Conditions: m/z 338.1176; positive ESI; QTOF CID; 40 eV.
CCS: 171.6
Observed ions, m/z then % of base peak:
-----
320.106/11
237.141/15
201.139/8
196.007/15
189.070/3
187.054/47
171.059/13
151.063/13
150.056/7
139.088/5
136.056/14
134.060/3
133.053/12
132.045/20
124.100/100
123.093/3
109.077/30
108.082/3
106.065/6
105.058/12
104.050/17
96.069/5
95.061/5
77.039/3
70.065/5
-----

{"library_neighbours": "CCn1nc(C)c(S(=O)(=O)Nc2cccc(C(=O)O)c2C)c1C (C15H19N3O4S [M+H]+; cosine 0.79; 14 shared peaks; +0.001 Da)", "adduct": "[M+H]+", "neutral_mass": "337.1096", "formula": "C15H19N3O4S", "fragments": "132.045 C8H6NO+; 124.100 C7H12N2+; 109.077 C6H9N2+", "smiles": "CCn1nc(C)c(S(=O)(=O)Nc2ccc(C)c(C(=O)O)c2)c1C"}
